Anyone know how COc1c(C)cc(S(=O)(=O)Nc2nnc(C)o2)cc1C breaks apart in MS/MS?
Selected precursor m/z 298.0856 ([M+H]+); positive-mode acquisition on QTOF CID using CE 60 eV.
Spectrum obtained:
30-100%: [77.0391 [C6H5+],79.0547,91.0548 [C7H7+],103.0548 [C8H7+],105.0706 [C8H9+]]
5-30%: [105.0340,115.0543 [C9H7+],119.0496 [C8H7O+]]
0-5%: [65.0392,120.0570,123.0801 [C8H11O+]]
Collision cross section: 168.4
